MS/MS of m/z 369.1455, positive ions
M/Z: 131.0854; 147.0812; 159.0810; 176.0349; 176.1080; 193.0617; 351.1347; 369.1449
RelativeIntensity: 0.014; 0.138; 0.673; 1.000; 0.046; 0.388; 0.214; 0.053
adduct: [M+H]+
candidate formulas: C20H20N2O5 (+2.7 ppm), C8H20F4N8O2S (+4.4 ppm), C13H20F4N6S (-6.5 ppm), C10H22Cl2N10O (+7.4 ppm); 99 CHNOPSFCl formulas within 10 ppm
formula: C20H20N2O5
rdbe: 12
smiles: N(CC(Cc1cccc(C)c1)C(=O)O)C(=O)c1ccc2c(c1)OCC(=O)N2
instrument: Bruker timsTOF Pro 2
collision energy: 20 eV
ccs: 186.2
